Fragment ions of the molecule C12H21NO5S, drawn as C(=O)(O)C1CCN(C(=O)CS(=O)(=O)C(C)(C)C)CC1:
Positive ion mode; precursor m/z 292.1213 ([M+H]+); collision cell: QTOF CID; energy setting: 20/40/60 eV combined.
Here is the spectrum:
- s (>30%): 236.0594 [C8H14NO5S+] 172.0975 [C8H14NO3+] 154.0869 [C8H12NO2+]
- m (5-30%): 218.0488 [C8H12NO4S+] 156.0662 [C7H10NO3+] 130.0869 [C6H12NO2+] 128.0713 [C6H10NO2+] 126.0921 [C7H12NO+] 114.0556 [C5H8NO2+] 112.0761 [C6H10NO+] 84.0816 [C5H10N+] 82.0658 [C5H8N+]
- w (<5%): 292.1219 [C12H22NO5S+] 176.0379 [C6H10NO3S+] 171.0892 [C8H13NO3+] 136.0764 [C8H10NO+] 110.0608 [C6H8NO+] 94.0657 [C6H8N+] 84.0450 [C4H6NO+]
CCS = 164.9
